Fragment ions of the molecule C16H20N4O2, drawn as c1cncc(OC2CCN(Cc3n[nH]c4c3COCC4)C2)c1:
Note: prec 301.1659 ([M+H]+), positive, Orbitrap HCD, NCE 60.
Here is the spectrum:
206.129 25
176.118 32
155.081 150
139.087 27
137.071 999
110.060 310
109.076 29
107.060 814
97.052 48
96.044 363
95.049 49
91.054 28
82.065 32
70.065 913
69.021 30
68.049 75
57.033 131
54.034 39
53.039 24
